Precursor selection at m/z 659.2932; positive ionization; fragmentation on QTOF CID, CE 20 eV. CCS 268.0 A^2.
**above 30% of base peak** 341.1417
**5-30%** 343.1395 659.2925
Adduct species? [2M+Na]+. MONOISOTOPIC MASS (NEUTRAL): 318.1514. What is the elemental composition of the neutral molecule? C16H22N4OS. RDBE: 8.
